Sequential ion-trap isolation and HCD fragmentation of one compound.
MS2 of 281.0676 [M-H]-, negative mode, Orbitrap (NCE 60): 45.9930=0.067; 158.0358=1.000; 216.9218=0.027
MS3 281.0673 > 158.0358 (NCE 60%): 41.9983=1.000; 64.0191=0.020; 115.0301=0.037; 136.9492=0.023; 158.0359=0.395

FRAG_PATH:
C14H9N4O3- -(C6H5NO2)-> C8H4N3O-
Give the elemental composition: C14H10N4O3
What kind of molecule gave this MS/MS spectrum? Organoheterocyclic compounds / Benzimidazoles
Any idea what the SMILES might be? O=C(Nc1nc2ccccc2[nH]1)c1cccc([N+](=O)[O-])c1
Identify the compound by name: N-(1H-benzo[d]imidazol-2-yl)-3-nitrobenzamide
